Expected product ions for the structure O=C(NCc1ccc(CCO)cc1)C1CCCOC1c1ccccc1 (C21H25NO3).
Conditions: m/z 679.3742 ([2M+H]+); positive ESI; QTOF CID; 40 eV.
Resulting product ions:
abundant, >30%:
340.1921 [C21H26NO3+] 145.1033 [C11H13+] 135.0820 [C9H11O+]
less abundant, 5-30%:
279.1745 204.1023 [C12H14NO2+] 183.1171 150.0914 [C9H12NO+]
Collision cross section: 258.3
